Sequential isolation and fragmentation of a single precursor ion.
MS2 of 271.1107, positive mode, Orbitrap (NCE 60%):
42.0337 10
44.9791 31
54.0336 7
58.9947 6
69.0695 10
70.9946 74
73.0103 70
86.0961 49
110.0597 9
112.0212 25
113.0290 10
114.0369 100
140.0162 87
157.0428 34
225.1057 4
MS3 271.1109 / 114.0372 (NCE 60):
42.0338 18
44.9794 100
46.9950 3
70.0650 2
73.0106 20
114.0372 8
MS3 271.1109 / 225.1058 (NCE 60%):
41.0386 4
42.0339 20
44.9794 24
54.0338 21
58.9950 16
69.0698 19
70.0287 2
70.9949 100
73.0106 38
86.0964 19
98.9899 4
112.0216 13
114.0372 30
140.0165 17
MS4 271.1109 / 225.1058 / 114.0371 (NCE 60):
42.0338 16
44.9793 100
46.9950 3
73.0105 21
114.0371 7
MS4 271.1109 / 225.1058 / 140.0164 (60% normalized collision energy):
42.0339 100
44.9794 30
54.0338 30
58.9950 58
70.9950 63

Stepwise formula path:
C12H19N2O3S+, minus C7H11NO3 gives C5H8NS+
C12H19N2O3S+, minus CH2O2 gives C11H17N2OS+, minus C6H9NO gives C5H8NS+
C12H19N2O3S+, minus CH2O2 gives C11H17N2OS+, minus C5H11N gives C6H6NOS+
How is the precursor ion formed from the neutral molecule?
[M+H]+
Which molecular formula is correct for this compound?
C12H18N2O3S
Structure, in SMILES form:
Cc1nc(C)c(C(=O)NC(C)(C(=O)O)C(C)C)s1
